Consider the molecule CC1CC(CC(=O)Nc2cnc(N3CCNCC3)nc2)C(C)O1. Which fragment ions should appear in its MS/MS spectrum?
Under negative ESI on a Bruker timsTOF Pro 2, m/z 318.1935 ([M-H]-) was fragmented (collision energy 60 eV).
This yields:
strong, 30-100%: 108.0442,121.0524 [C5H5N4-],134.0597,178.1091 [C8H12N5-]. medium, 5-30%: 107.0509 [C7H7O-],122.0608 [C7H8NO-],163.0981 [C8H11N4-],178.1138. weak, 0-5%: 94.0402 [C4H4N3-],107.0129,131.0360 [C6H3N4-],131.0472,135.0313 [C5H3N4O-],148.0401,218.0990,261.1356 [C13H17N4O2-].
CCS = 189.6
